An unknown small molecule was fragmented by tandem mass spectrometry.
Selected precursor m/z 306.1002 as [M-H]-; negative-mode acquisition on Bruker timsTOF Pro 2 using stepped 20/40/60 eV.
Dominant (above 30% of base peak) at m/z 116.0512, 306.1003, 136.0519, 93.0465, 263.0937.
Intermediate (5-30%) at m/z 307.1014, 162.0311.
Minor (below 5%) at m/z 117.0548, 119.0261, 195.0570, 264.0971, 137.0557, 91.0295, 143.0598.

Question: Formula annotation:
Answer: C16H13N5O2
Question: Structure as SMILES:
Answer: N(C(=O)c1ccccc1-n1cccn1)c1cccc(C(N)=O)n1
